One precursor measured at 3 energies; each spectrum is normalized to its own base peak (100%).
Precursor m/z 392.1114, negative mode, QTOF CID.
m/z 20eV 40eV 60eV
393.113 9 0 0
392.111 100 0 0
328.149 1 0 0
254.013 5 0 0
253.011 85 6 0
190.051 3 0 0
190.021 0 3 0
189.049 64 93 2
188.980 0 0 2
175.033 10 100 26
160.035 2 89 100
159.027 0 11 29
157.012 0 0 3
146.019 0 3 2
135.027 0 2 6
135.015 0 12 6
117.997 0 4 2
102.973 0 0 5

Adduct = [M-H]-
Fragments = 253.011 C10H9N2O2S2-; 175.033 C9H7N2S-
Formula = C18H23N3O3S2
Smiles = O=S(=O)(CC(=O)NC1CCC(C)CC1)Cc1nnc(-c2ccccc2)s1
